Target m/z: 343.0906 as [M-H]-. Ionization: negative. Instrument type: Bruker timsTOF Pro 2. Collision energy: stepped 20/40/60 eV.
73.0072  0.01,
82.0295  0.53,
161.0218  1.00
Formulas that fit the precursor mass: C13H17F5N2OS (-0.9 ppm), C15H15F3N2O4 (-1.5 ppm), C9H17F5N2O6 (-8.1 ppm), C17H22Cl2O3 (+9.5 ppm); 93 CHNOPSFCl formulas within 10 ppm
Neutral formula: C15H15F3N2O4
Annotation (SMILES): Cc1cc(C(=O)NCC(O)COc2ccc(C(F)(F)F)cc2)no1
